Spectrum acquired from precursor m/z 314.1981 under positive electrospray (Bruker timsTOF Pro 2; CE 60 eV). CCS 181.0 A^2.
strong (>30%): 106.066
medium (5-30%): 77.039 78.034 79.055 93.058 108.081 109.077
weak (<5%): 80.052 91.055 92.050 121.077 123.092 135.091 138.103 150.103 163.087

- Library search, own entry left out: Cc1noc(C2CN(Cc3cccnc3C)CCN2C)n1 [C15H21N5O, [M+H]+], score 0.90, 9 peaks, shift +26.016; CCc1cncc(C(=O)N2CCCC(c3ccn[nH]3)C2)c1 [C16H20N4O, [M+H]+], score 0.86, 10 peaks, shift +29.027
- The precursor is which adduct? [M+H]+
- What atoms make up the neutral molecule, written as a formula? C17H23N5O
- Groups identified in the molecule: amide, tertiary amine, pyridine, pyrrolidine, pyrazole
- Resolved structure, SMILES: Cc1ncccc1CN1CC(C(N)=O)C(c2cnn(C)c2C)C1
